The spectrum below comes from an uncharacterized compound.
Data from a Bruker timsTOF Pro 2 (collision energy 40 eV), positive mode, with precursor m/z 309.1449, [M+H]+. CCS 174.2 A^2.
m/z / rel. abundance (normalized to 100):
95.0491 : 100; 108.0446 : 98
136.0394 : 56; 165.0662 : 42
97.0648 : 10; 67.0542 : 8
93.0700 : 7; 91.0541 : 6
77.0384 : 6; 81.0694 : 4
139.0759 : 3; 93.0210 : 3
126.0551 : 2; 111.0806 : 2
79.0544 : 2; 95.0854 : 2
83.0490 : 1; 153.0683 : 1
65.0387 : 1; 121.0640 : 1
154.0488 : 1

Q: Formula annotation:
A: C15H20N2O5
Q: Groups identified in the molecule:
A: carboxylic acid, amide, methoxy, pyridine
Q: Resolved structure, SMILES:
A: COc1ccnc(C(=O)NCC(C(=O)O)C2CCOCC2)c1
